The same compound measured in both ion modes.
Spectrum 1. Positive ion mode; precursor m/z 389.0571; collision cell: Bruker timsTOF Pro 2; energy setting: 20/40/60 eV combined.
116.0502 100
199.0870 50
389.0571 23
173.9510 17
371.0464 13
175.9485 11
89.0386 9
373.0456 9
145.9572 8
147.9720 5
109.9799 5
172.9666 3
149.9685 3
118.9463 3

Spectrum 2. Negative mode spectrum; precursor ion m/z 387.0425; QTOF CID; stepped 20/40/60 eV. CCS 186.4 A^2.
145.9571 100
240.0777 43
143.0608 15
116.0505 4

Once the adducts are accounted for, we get 388.0498 from 389.0571 as [M+H]+, 388.0498 from 387.0425 as [M-H]-.
FORMULA	C18H14Cl2N4O2
FRAGMENTS	from the [M+H]+ precursor, 371.0464 C18H13Cl2N4O+, 199.0870 C12H11N2O+, 173.9510 C6H2Cl2NO+, 116.0502 C8H6N+, 89.0386 C7H5+
SMILES	O=C(NC1CCN(Cc2ccc(C#N)cc2)C1=O)c1c(Cl)cncc1Cl
NAME	3,5-dichloro-N-{1-[(4-cyanophenyl)methyl]-2-oxopyrrolidin-3-yl}pyridine-4-carboxamide
